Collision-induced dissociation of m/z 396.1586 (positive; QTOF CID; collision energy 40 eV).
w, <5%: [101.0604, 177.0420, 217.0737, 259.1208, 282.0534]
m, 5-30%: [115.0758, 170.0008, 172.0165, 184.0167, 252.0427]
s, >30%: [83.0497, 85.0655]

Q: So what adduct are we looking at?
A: [M+H]+
Q: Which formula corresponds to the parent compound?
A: C20H26ClNO5
Q: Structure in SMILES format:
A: COC(C(=O)N(c1cc2c(cc1Cl)OCO2)C1CCCCC1)C1CCOC1
